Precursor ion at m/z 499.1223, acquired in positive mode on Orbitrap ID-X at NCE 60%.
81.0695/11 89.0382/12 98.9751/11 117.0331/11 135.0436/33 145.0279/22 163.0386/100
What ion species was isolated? [M+H-H2O]+
Which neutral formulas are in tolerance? C22H30ClN2O6PS (+1.0 ppm), C25H23F2N2O6P (-1.1 ppm), C30H18ClFN6 (-1.9 ppm), C25H24O12 (-2.3 ppm), C17H30ClF4N2O5PS (+3.5 ppm); 287 CHNOPSFCl formulas within 5 ppm
Which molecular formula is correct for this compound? C25H24O12
Diagnostic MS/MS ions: 163.0386 = caffeoyl acylium
Write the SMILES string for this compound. O=C(C=Cc1ccc(O)c(O)c1)OC1C(O)CC(OC(=O)C=Cc2ccc(O)c(O)c2)(C(=O)O)CC1O
Name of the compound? 1,4-Dicaffeoylquinic acid
Which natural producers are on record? Echinacea angustifolia, Echinacea purpurea, among others
